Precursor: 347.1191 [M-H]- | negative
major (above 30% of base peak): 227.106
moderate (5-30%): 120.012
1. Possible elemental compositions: C16H20N4O3S (+2.2 ppm), C13H18F6N2O2 (-2.5 ppm), C13H19ClF2N6O (-3.8 ppm), C11H27Cl2N4O2P (+4.3 ppm), C15H23Cl2FN4 (-5.8 ppm); 88 CHNOPSFCl formulas within 10 ppm
2. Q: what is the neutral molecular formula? C16H20N4O3S
3. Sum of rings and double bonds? 9
4. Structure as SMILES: Cc1cc(NC(=O)c2cc(S(=O)(=O)NC3CC3)ccc2C)n(C)n1
5. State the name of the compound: 5-(cyclopropylsulfamoyl)-N-(1,3-dimethyl-1H-pyrazol-5-yl)-2-methylbenzamide
6. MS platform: Bruker timsTOF Pro 2
7. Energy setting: 40 eV
8. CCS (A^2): 185.6
